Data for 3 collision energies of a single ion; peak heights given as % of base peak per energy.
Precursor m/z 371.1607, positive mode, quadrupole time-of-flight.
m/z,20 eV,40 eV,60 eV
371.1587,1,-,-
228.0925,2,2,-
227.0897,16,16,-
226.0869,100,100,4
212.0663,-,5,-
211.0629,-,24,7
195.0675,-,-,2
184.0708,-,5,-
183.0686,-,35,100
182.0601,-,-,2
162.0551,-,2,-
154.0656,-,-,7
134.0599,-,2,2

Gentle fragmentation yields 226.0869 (C14H12NO2+) as the main ion, while stronger fragmentation makes 183.0686 (C12H9NO+) the main ion.
ADDUCT	[M+H]+
FRAGMENTS	226.0869 C14H12NO2+, 211.0629 C13H9NO2+, 183.0686 C12H9NO+
FORMULA	C20H22N2O5
SMILES	C1(CC(=O)O)CN(C(=O)c2ccccc2Nc2ccc(OC)cc2)CCO1
